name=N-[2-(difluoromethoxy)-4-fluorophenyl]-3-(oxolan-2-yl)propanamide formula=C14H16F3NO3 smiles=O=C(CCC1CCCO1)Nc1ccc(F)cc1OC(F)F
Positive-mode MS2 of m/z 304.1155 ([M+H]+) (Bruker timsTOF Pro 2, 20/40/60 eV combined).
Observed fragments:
184.021 ... 0.028; 156.026 ... 0.104; 138.035 ... 0.065; 128.031 ... 0.030; 127.076 ... 1.000; 109.066 ... 0.063; 108.025 ... 0.077; 85.029 ... 0.239; 81.071 ... 0.147; 81.034 ... 0.024; 79.055 ... 0.077
Collision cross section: 163.3
